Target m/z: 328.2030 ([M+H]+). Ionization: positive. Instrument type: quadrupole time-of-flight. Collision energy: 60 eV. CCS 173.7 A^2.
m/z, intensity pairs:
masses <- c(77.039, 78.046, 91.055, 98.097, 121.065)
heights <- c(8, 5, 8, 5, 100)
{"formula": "C19H25N3O2", "smiles": "COc1ccc(CCC(=O)N2CCCCC2Cn2cccn2)cc1", "name": "3-(4-methoxyphenyl)-1-{2-[(1H-pyrazol-1-yl)methyl]piperidin-1-yl}propan-1-one"}
